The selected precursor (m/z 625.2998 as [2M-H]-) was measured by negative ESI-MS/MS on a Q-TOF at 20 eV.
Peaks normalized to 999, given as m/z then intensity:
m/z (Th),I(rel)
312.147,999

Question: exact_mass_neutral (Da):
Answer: 313.1539
Question: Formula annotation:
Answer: C16H19N5O2
Question: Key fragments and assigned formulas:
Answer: 312.147 C16H18N5O2-
